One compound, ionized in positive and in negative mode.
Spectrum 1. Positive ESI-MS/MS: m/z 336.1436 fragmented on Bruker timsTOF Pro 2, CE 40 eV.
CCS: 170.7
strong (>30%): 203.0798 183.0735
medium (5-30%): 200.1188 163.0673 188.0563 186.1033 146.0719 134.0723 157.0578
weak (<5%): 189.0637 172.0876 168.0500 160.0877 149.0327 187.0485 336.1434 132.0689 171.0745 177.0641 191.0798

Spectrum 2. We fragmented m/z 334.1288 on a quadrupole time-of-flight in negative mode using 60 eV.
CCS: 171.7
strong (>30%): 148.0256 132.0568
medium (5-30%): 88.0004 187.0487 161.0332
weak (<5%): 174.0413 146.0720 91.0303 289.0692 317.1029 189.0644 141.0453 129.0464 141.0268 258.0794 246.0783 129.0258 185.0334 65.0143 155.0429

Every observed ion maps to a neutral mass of 335.1363 from 336.1436 as [M+H]+, 335.1361 from 334.1288 as [M-H]-.
FORMULA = C16H16F3N5
FRAGMENTS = from the [M-H]- precursor, 187.0487 C8H6F3N2-; 174.0413 C7H5F3N2-; 161.0332 C6H4F3N2-; 148.0256 C5H3F3N2-; 132.0568 C7H6N3-
SMILES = Cc1ccnc(N2CCCC(c3ncc(C(F)(F)F)[nH]3)C2)c1C#N
